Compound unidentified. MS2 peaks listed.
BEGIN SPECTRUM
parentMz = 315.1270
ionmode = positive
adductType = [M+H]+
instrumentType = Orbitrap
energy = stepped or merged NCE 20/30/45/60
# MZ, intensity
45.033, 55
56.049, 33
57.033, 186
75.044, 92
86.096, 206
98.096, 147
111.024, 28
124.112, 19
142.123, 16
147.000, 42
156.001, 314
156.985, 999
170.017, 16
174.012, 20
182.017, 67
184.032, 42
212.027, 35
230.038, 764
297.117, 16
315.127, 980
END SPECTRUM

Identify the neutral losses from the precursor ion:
C5H11N (piperidine) to 230.038
Identify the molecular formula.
C15H20ClFN2O2
Structural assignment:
O=C(NC(CO)CN1CCCCC1)c1cc(F)cc(Cl)c1
